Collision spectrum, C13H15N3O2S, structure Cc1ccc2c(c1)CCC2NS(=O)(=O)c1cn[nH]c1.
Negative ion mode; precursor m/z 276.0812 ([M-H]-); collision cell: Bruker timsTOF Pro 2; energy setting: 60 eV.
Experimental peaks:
# m/e | Abund | ion
65.013 | 6 | C3HN2-
66.021 | 79 | C3H2N2-
67.030 | 100 | C3H3N2-
77.965 | 20 | NO2S-
81.032 | 13 | 
82.017 | 63 | 
129.984 | 56 | C3H2N2O2S-
Ion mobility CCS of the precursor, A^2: 165.4
